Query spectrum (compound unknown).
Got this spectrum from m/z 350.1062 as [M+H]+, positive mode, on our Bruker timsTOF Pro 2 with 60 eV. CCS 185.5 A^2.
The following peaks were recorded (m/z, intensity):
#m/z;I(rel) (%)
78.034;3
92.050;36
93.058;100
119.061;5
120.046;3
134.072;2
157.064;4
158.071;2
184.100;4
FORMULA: C18H15N5OS
SMILES: CSc1nn(-c2ccccc2)c(NC(=O)c2ccnc(C)c2)c1C#N
NAME: N-[4-cyano-3-(methylsulfanyl)-1-phenyl-1H-pyrazol-5-yl]-2-methylpyridine-4-carboxamide
